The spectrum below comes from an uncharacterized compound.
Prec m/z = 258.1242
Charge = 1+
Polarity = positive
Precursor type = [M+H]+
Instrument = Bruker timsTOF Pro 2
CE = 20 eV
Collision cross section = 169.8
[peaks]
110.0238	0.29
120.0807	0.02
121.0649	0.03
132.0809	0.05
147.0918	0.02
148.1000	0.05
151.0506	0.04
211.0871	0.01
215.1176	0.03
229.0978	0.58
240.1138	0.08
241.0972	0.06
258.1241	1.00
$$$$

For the [M+H]+ case the neutral comes to 258.1242 - 1.0073 = 257.1169 Da.
10 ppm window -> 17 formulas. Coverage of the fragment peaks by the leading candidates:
C6H17ClFN7O +0.8 ppm, 100%
C14H15N3O2 +1.9 ppm, 100%
C11H16FN3O3 -2.5 ppm, 93%
C9H16ClN7 +5.3 ppm, 64%
Result: C14H15N3O2 (+1.9 ppm, RDBE 9). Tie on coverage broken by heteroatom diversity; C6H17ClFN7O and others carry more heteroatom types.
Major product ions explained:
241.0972 C14H13N2O2+, loss of ammonia (H3N)
240.1138 C14H14N3O+, loss of water (H2O)
229.0978 C13H13N2O2+, loss of CH3N
215.1176 C13H15N2O+, loss of isocyanic acid (CHNO)
148.1000 C9H12N2+, loss of C5H4NO2
132.0809 C9H10N+, loss of C5H6N2O2
110.0238 C5H4NO2+, loss of C9H12N2
Parts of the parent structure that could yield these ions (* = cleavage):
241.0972 *CCc1ccc(NC(=O)c2ncoc2C)cc1C*
148.1000 *Nc1ccc2c(c1)CNCC2
132.0809 *c1ccc2c(c1)CNCC2
110.0238 *C(=O)c1ncoc1C
Best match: Cc1ocnc1C(=O)Nc1ccc2c(c1)CNCC2 [C14H15N3O2]
